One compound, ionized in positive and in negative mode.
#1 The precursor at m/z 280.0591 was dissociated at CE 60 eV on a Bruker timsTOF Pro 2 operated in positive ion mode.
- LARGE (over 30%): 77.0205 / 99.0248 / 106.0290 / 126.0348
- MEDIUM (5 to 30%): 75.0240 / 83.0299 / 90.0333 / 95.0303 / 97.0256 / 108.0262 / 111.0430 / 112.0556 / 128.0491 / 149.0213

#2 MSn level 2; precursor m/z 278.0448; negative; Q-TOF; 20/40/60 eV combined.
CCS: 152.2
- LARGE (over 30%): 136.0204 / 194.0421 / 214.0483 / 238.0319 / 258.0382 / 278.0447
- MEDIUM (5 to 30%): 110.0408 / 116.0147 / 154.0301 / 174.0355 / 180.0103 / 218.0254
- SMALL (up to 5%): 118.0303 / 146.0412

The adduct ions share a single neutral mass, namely 279.0518 from 280.0591 as [M+H]+; 279.0521 from 278.0448 as [M-H]-.
1. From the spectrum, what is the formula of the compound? C11H9F4NO3
2. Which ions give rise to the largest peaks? from the [M-H]- precursor, 258.0382 C11H7F3NO3-; 238.0319 C11H6F2NO3-; 214.0483 C10H7F3NO-; 194.0421 C10H6F2NO-; 136.0204 C7H3FNO-
3. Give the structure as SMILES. CC(C(=O)Nc1ccc(C(=O)O)cc1F)C(F)(F)F
